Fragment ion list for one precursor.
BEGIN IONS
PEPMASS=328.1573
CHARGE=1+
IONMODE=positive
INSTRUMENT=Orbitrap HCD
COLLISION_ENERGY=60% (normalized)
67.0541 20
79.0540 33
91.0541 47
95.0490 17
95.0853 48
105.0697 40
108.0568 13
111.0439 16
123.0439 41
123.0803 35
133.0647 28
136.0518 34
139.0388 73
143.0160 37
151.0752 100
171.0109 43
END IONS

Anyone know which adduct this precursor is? [M+H]+. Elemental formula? C16H25NO4S. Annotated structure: CCOc1cc(S(=O)(=O)NC2CCCC2)c(OCC)cc1C.
